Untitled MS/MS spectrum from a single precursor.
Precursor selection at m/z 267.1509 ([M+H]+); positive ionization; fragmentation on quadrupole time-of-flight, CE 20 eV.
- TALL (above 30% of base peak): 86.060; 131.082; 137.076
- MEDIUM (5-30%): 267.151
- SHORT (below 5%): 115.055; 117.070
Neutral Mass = 266.1431
Precursor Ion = C14H20FN2O2+
Fragments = 137.076 C9H10F+, 131.082 C5H11N2O2+, 86.060 C4H8NO+
Formula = C14H19FN2O2
Rdbe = 6
Groups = amide; alcohol; secondary amine; benzene ring; pyrrolidine; aryl fluoride
Smiles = Cc1ccc(C(C)NC(=O)C2CC(O)CN2)cc1F
Name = N-[1-(3-fluoro-4-methylphenyl)ethyl]-4-hydroxypyrrolidine-2-carboxamide
